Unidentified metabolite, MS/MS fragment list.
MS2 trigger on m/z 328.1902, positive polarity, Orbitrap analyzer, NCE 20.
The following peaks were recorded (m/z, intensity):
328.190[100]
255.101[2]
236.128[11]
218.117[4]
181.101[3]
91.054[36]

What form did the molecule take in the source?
[M+H]+
Anyone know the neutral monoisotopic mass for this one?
327.1834
Can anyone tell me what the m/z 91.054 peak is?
C7H7+
MolecularFormula:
C20H25NO3
Structure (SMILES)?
OCC1CN(Cc2ccccc2)CC(COCc2ccccc2)O1
Record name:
((2R,6S)-4-benzyl-6-(benzyloxymethyl)morpholin-2-yl)methanol
